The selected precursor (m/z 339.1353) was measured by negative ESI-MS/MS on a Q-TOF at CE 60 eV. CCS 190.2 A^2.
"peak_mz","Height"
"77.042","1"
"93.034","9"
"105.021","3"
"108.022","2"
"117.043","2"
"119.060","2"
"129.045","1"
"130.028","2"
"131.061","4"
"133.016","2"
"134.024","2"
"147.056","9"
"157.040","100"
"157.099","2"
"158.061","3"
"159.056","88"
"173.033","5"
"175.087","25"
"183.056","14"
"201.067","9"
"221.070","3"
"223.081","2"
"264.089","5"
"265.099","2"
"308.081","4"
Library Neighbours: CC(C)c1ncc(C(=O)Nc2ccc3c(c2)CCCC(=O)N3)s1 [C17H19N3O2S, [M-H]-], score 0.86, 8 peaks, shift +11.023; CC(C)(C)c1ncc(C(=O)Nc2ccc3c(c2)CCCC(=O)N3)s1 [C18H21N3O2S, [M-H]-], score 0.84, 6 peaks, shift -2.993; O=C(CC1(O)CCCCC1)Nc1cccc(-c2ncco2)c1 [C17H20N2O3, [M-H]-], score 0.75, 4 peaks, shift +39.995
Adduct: [M-H]-
Neutral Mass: 340.1423
Candidate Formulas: C19H20N2O4 (+0.8 ppm), C14H23F3N2O2S (-1.9 ppm), C17H25O5P (-4.1 ppm), C11H21FN4O7 (+9.3 ppm); 64 CHNOPSFCl formulas within 10 ppm
Formula: C19H20N2O4
Fragments: 175.087 C10H11N2O-, 159.056 C9H7N2O-, 157.040 C9H5N2O-
Groups: amide; lactam; methoxy; benzene ring
Smiles: COc1cccc(C(=O)Nc2ccc3c(c2)CCCC(=O)N3)c1OC
Name: 2,3-dimethoxy-N-(2-oxo-2,3,4,5-tetrahydro-1H-1-benzazepin-7-yl)benzamide
